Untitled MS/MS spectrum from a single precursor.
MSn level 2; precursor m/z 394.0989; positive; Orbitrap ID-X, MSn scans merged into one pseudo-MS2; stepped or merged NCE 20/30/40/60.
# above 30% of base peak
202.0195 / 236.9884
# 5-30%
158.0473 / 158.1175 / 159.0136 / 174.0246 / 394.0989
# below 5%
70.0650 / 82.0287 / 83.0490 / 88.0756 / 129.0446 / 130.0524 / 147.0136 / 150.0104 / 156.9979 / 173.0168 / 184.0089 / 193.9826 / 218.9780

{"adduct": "[M+H]+", "formula": "C18H20ClN3O3S", "smiles": "CC1CN(C(=O)Nc2cccnc2-c2ccc(Cl)s2)CC2(CCOC2)O1"}
